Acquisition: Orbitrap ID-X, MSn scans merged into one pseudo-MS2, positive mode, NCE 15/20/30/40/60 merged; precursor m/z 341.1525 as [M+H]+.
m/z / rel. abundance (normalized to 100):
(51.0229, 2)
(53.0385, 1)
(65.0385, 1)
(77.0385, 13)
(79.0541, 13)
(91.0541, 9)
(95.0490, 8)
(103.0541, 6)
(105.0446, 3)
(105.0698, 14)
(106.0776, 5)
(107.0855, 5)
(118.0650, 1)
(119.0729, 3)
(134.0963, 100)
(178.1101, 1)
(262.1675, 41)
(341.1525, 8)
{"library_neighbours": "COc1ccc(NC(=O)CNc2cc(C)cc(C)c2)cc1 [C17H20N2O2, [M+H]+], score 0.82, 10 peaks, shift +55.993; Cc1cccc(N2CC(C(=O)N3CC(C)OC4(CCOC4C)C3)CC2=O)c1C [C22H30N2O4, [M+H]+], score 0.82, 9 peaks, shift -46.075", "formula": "C16H24N2O4S", "fragments": "262.1675 C15H22N2O2+, 134.0963 C9H12N+, 106.0776 C8H10+, 105.0698 C8H9+, 103.0541 C8H7+, 95.0490 C6H7O+, 91.0541 C7H7+, 77.0385 C6H5+", "smiles": "Cc1ccc(N(CC(=O)NCC2CCCO2)S(C)(=O)=O)cc1C"}
